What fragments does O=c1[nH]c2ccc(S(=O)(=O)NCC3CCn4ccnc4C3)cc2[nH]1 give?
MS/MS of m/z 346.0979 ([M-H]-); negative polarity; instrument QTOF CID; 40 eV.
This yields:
strong (>30%): 132.0324 133.0400 [C7H5N2O-]
medium (5-30%): 148.0273 346.0953 [C15H16N5O3S-]
weak (<5%): 148.0733 195.9952
CCS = 190.4
